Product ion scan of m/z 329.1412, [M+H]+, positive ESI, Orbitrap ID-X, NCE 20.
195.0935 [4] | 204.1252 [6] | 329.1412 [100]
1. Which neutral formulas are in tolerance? C19H21ClN2O (-1.0 ppm), C17H17FN4O2 (+1.1 ppm), C13H22F2O7 (+1.7 ppm), C9H21FN6O4S (+3.1 ppm), C16H22ClFN2O2 (-4.5 ppm); 23 CHNOPSFCl formulas within 5 ppm
2. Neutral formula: C19H21ClN2O
3. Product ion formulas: 204.1252 C12H16N2O+
4. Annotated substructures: ketone; aniline nitrogen; benzene ring; piperidine; aryl chloride
5. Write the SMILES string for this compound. CC1CCN(c2cc(N)cc(C(=O)c3ccc(Cl)cc3)c2)CC1
